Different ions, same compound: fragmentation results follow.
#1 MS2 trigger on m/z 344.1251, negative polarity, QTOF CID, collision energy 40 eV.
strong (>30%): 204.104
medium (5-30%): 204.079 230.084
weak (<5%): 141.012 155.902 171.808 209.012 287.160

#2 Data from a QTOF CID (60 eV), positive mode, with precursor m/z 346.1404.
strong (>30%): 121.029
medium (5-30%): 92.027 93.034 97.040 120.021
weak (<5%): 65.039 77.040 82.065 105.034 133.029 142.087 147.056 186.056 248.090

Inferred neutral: 345.1324 from 344.1251 as [M-H]-; 345.1331 from 346.1404 as [M+H]+
Give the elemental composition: C17H19N3O5. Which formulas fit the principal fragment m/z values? from the [M-H]- precursor, 230.084 C13H12NO3-, 204.104 C12H14NO2-, 204.079 C10H10N3O2-. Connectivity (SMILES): Cc1nc(COc2ccccc2C(=O)N2CCC(C(=O)O)CC2)no1.
